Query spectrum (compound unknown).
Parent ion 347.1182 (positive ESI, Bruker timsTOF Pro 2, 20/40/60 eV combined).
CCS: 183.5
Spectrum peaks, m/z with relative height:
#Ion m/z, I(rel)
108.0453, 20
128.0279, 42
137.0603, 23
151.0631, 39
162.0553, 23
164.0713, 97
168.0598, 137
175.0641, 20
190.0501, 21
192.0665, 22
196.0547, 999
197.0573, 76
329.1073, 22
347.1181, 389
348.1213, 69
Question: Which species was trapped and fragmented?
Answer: [M+H]+
Question: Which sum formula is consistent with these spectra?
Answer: C16H18N4O3S
Question: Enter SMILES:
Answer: C=CCn1c(C)nnc1SCC(=O)Nc1ccc2c(c1)OCCO2
